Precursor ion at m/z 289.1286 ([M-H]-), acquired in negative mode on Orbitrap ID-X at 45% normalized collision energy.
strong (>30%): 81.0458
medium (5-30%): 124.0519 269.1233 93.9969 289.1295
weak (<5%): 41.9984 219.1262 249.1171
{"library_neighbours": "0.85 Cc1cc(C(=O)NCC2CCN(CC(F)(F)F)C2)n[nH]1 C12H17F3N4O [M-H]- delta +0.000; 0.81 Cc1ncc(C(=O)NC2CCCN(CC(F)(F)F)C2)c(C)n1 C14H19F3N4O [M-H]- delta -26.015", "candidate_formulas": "C14H21ClF2N2 (-0.9 ppm), C12H17F3N4O (+1.5 ppm), C13H22O7 (-2.3 ppm); 11 CHNOPSFCl formulas within 5 ppm", "formula": "C12H17F3N4O", "fragments": "269.1233 C12H15F2N4O-; 124.0519 C5H6N3O-; 81.0458 C4H5N2-", "smiles": "Cc1ncc(C(=O)NC2CCN(CC(F)(F)F)CC2)[nH]1", "name": "2-methyl-N-[1-(2,2,2-trifluoroethyl)piperidin-4-yl]-1H-imidazole-4-carboxamide"}
